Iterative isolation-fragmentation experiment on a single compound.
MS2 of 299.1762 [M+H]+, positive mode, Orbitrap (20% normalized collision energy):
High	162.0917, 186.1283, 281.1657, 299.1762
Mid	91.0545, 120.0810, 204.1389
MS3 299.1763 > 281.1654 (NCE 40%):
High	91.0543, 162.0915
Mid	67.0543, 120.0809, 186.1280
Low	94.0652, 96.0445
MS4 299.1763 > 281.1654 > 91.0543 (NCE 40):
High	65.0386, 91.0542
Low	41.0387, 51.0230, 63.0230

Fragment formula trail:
C18H23N2O2+ -(H2O)-> C18H21N2O+ -(C11H14N2O)-> C7H7+
Question: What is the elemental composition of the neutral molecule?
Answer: C18H22N2O2
Question: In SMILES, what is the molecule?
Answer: O=c1ccccn1CC1(O)CCN(Cc2ccccc2)CC1
